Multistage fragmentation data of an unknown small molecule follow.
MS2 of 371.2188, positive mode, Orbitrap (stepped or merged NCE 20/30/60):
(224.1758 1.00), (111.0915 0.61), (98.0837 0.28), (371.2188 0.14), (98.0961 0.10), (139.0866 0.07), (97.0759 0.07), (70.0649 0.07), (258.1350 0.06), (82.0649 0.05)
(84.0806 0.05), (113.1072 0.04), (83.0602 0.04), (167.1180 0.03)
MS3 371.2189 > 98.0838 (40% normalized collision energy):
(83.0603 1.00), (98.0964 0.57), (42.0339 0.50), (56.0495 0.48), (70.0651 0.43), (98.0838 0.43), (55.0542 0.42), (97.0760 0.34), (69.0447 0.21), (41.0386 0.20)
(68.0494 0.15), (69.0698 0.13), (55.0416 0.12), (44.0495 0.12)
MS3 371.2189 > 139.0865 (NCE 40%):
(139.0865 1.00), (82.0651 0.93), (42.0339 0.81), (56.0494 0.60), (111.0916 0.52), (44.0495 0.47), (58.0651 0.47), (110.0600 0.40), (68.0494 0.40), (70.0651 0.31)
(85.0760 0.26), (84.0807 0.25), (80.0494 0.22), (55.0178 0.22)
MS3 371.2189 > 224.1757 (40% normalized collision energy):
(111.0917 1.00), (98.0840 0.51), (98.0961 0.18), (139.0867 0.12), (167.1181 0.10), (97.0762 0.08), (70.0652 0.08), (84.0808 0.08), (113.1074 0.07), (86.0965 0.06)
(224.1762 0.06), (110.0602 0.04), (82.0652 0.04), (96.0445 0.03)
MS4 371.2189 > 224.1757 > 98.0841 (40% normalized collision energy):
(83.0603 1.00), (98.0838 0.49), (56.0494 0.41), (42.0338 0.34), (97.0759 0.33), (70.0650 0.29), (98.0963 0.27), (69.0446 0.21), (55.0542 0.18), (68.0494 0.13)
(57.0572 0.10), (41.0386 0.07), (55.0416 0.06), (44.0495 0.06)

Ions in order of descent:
C19H27N6O2+ -(C14H17N4O2)-> C5H10N2+
C19H27N6O2+ -(C12H16N4O)-> C7H11N2O+
C19H27N6O2+ -(C7H5N3O)-> C12H22N3O+ -(C7H12NO)-> C5H10N2+
Q: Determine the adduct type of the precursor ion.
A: [M+H]+
Q: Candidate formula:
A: C19H26N6O2
Q: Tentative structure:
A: O=C(CN1CCN(Cc2nc(-c3ccccn3)no2)CC1)N1CCCCC1
